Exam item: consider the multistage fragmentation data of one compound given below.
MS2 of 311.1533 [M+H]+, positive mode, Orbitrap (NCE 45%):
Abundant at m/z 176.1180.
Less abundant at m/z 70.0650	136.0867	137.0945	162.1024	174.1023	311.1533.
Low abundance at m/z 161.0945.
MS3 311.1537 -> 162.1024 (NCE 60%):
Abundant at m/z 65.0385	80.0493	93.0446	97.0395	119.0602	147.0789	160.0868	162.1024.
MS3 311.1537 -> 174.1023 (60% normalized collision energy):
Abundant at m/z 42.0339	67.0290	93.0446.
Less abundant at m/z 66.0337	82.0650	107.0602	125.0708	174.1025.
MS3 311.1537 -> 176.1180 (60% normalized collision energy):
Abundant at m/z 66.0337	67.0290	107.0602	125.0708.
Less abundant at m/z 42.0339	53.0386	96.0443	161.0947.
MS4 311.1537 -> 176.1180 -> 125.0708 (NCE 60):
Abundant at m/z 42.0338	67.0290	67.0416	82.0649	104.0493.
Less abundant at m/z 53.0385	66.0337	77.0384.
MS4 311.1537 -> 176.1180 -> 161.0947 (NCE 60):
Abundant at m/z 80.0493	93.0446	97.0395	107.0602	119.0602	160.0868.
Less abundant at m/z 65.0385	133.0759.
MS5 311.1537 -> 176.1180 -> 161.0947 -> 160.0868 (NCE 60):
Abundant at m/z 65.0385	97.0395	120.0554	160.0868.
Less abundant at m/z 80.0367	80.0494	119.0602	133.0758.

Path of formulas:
C14H23N4O2S+ -(C5H11NO2S)-> C9H12N3+
C14H23N4O2S+ -(C4H11NO2S)-> C10H12N3+
C14H23N4O2S+ -(C4H9NO2S)-> C10H14N3+ -(CH3)-> C9H11N3+ -(H)-> C9H10N3+
{"formula": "C14H22N4O2S", "smiles": "Cc1cc(C)nc(N2CCC(N(C)S(=O)(=O)C3CC3)C2)n1"}
